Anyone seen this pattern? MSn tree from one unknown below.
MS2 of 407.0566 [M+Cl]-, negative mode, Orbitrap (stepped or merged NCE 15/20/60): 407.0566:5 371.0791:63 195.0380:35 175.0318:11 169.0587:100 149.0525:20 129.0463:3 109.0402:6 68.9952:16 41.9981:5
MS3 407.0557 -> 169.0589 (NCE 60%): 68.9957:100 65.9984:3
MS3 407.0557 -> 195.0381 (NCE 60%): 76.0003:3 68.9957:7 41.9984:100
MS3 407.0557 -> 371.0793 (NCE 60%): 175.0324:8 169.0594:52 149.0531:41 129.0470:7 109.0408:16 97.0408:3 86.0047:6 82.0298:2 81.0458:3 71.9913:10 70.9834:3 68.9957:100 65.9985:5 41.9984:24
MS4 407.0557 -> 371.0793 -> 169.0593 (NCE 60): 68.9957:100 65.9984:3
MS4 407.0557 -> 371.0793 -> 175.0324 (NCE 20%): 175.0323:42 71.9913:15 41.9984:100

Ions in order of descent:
C15H15ClF3N4O2S- -(C10H7ClN2OS)-> C5H8F3N2O-
C15H15ClF3N4O2S- -(ClH)-> C15H14F3N4O2S- -(C10H6N2OS)-> C5H8F3N2O-
C15H15ClF3N4O2S- -(ClH)-> C15H14F3N4O2S- -(C9H9FN2S)-> C6H5F2N2O2-
formula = C15H15F3N4O2S
smiles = CC(NC(=O)Nc1csnc1-c1ccccc1)C(=O)NCC(F)(F)F
